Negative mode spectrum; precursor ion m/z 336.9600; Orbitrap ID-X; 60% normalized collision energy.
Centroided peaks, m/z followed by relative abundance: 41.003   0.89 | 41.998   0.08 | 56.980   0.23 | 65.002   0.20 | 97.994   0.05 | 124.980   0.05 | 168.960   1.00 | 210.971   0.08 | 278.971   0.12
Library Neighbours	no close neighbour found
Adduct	[M-H]-
Formula	C14H8Cl2N2O2S
Diagnostic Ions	41.998 = cyanate
Smiles	O=C(Nc1nccs1)c1ccc(-c2ccc(Cl)cc2Cl)o1
